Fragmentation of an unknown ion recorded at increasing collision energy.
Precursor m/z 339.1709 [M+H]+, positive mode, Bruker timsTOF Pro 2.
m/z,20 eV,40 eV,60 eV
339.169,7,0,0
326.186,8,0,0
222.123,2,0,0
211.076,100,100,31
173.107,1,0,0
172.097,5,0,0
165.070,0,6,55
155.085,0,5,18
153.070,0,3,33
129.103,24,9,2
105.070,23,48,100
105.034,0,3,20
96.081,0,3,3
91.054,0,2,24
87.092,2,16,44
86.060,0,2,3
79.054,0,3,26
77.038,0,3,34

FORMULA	C20H22N2O3
SMILES	CC(=O)N1CCN(C(=O)c2cc(Cc3ccccc3)ccc2O)CC1
NAME	1-[4-(5-benzyl-2-hydroxybenzoyl)piperazin-1-yl]ethan-1-one
